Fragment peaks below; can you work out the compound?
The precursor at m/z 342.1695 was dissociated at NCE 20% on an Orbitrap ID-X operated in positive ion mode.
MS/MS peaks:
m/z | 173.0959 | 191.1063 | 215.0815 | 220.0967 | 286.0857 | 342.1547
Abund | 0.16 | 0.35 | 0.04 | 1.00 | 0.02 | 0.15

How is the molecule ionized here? [M+H]+. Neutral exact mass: 341.1627. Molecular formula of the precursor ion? C20H24NO4+. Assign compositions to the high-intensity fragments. 220.0967 C12H14NO3+; 191.1063 C12H15O2+; 173.0959 C12H13O+. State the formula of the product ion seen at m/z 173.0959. C12H13O+. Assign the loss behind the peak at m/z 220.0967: C8H10O. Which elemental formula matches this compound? C20H23NO4. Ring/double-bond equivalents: 10. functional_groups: ester, amide, methoxy, benzene ring. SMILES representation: COC(=O)c1cccc(NC(=O)CCCOc2ccc(C)cc2C)c1.
